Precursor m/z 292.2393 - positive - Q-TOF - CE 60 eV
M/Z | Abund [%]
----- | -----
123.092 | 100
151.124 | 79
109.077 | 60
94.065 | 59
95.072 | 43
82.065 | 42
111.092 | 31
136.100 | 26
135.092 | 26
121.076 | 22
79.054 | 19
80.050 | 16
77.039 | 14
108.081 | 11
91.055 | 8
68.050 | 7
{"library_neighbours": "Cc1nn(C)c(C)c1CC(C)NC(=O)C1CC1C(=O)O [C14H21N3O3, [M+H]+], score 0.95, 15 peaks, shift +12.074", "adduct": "[M+H]+", "candidate_formulas": "C14H30FN3O2 (-0.6 ppm), C16H34ClNO (-3.0 ppm), C17H29N3O (+3.3 ppm), C14H33N3OS (-8.3 ppm); 6 CHNOPSFCl formulas within 10 ppm", "formula": "C17H29N3O", "precursor_ion": "C17H30N3O+", "fragments": "151.124 C9H15N2+; 123.092 C7H11N2+; 109.077 C6H9N2+", "smiles": "C(C)(Cc1c(C)nn(C)c1C)NC(=O)CCC1CCCC1", "name": "3-cyclopentyl-N-[1-(1,3,5-trimethyl-1H-pyrazol-4-yl)propan-2-yl]propanamide"}
